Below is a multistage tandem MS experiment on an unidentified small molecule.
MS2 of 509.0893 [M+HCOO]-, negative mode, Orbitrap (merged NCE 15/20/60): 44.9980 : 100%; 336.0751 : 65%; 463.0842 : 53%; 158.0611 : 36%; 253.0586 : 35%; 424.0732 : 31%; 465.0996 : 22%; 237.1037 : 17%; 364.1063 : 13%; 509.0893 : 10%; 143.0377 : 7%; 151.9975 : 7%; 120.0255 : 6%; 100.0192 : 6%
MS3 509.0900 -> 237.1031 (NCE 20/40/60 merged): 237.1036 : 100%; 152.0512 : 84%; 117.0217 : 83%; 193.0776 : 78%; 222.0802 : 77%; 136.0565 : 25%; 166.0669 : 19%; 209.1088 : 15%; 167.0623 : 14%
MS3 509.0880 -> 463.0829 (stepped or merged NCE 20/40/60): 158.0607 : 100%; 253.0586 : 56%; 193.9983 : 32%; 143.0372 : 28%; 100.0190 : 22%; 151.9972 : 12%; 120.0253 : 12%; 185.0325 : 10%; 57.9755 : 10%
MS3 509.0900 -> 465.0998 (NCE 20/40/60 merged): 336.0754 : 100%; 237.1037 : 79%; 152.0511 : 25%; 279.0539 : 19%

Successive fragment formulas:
C22H17F4N4O4S- -(CH2O2)-> C21H15F4N4O2S-
C22H17F4N4O4S- -(CO2)-> C21H17F4N4O2S-
From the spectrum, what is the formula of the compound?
C21H16F4N4O2S
SMILES:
CNC(=O)c1ccc(N2C(=S)N(c3ccc(C#N)c(C(F)(F)F)c3)C(=O)C2(C)C)cc1F
Compound:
Enzalutamide
